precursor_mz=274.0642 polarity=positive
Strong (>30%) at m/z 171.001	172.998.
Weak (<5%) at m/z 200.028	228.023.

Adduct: [M+H]+
Neutral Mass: 273.0568
Candidate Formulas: C12H13ClFNO3 (+0.5 ppm), C7H10F3N3O5 (-1.2 ppm), C8H14F2NO5P (-3.1 ppm), C10H10ClF2N5 (-8.6 ppm); 33 CHNOPSFCl formulas within 10 ppm
Formula: C12H13ClFNO3
Smiles: CCOC(=O)CNC(=O)c1cc(C)c(F)cc1Cl
Instrument: Bruker timsTOF Pro 2
Collision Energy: 20 eV
Ccs: 156.4
